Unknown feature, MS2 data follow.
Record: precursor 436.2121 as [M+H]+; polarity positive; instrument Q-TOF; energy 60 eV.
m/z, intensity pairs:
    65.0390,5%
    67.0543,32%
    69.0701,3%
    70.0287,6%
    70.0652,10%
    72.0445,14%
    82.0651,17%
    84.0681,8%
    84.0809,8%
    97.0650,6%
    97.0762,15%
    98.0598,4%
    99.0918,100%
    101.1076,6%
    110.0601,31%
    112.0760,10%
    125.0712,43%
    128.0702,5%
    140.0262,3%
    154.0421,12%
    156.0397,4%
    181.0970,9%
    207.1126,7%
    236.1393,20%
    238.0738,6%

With [M+H]+ as the ion type, we get M = 436.2121 - 1.0073 = 435.2048.
Note: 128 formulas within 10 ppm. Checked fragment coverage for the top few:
C17H31FN5O5P +0.3 ppm, 100%
C17H31F2N7S2 -0.5 ppm, 99%
C18H33N3O7S +2.1 ppm, 100%
C21H30ClN5O3 +2.5 ppm, 100%
C20H30N5O4P +2.9 ppm, 100%
Fragment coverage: C21H30ClN5O3 equals C18H33N3O7S. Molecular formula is C21H30ClN5O3 (+2.5 ppm, RDBE 9).
Given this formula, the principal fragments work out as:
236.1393 C12H18N3O2+, loss of C9H13ClN2O
125.0712 C6H9N2O+, loss of C15H22ClN3O2
110.0601 C6H8NO+, loss of C15H23ClN4O2
99.0918 C5H11N2+, loss of C16H20ClN3O3
67.0543 C5H7+, loss of C16H24ClN5O3
The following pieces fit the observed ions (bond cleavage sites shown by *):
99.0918 *CN1CCN(*)CC1
Pretty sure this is c1cc(NC(=O)CN2CCN(C(=O)C3CCN(C(=O)N(C)C)CC3)CC2)ccc1Cl - formula checks out as C21H30ClN5O3.
